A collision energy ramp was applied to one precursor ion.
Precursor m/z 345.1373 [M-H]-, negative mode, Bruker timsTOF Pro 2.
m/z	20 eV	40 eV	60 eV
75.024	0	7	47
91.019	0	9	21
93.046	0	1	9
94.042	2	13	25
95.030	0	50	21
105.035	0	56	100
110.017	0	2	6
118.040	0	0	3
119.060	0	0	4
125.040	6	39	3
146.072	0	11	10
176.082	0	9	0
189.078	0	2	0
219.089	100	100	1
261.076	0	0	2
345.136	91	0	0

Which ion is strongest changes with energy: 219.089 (C10H11N4O2-) at the low end, 105.035 (C7H5O-) at the high end.
Assigned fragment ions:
219.089 C10H11N4O2-; 146.072 C8H8N3-; 105.035 C7H5O-; 95.030 C6H4F-; 94.042 C4H4N3-; 91.019 C6H3O-; 75.024 C6H3-
Which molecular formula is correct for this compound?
C17H19FN4O3
Please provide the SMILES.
COc1cccc(C(=O)NC2CCOCC2Nc2ccncn2)c1F
